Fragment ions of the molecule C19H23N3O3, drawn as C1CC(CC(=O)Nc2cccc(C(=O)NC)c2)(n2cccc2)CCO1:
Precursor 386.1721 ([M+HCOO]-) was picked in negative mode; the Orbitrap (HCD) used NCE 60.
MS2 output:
    44.998 6
    66.034 100 [C4H4N-]
    92.050 7 [C6H6N-]
    93.034 3
    97.065 2 [C6H9O-]
    149.071 6 [C8H9N2O-]
    160.076 3 [C10H10NO-]
    175.050 24 [C9H7N2O2-]
    243.113 5 [C14H15N2O2-]
    273.123 3 [C15H17N2O3-]
